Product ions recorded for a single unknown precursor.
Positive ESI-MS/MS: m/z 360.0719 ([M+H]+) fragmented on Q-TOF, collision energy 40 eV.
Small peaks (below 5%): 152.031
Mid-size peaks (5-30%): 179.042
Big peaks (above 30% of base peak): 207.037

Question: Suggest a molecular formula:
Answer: C18H12ClF2N3O
Question: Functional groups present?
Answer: amide, benzene ring, pyrazole, aryl fluoride, aryl chloride
Question: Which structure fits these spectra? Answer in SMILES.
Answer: O=C(c1ccn(-c2c(F)cccc2F)n1)N1CCc2c(Cl)cccc21
